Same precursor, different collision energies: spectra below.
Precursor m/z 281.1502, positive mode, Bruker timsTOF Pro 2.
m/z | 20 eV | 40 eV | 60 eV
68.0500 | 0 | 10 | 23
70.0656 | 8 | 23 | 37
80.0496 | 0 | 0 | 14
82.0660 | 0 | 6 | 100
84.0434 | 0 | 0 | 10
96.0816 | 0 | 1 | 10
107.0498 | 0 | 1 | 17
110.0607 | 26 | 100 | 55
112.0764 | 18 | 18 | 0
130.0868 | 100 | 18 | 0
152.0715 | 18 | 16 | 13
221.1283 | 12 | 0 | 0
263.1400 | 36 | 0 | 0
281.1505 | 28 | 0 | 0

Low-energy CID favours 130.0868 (C6H12NO2+), whereas high-energy CID favours 82.0660 (C5H8N+).
ADDUCT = [M+H]+
FORMULA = C14H20N2O4
SMILES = Cc1noc(C)c1CCC(=O)N(CCC(=O)O)C1CC1
